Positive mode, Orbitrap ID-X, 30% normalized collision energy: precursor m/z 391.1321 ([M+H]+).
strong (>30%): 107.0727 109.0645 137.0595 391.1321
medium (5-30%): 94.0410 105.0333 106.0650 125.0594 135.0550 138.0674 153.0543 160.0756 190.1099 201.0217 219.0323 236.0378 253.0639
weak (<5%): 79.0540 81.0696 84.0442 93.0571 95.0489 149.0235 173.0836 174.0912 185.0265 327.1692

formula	C19H22N2O5S
smiles	COc1ccc(OC)c(S(=O)(=O)NCC2CC(=O)N(c3ccccc3)C2)c1
